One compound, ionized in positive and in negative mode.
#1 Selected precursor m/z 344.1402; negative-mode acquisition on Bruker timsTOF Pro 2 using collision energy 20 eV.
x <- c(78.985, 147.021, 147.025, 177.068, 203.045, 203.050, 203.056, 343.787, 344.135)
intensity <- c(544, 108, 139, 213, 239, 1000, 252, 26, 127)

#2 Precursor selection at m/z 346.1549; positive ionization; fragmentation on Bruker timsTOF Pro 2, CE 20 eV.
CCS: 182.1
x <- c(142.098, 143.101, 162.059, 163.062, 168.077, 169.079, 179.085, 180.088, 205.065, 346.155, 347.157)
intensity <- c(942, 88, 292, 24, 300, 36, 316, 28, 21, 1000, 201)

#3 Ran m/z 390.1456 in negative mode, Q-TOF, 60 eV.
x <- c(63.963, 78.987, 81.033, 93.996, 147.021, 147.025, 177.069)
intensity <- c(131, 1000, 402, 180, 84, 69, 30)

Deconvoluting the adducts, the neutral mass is 345.1475 from 344.1402 as [M-H]-; 345.1476 from 346.1549 as [M+H]+; 345.1474 from 390.1456 as [M+HCOO]-.
Identify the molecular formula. C13H23N5O4S. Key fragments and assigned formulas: from the [M+HCOO]- precursor, 93.996 CH4NO2S-; 81.033 C5H5O-; 78.987 CH3O2S-; 63.963 O2S-. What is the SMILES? COCCn1cc(NC(=O)NC2CCN(S(C)(=O)=O)CC2)cn1. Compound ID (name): 1-(1-methanesulfonylpiperidin-4-yl)-3-[1-(2-methoxyethyl)-1H-pyrazol-4-yl]urea.
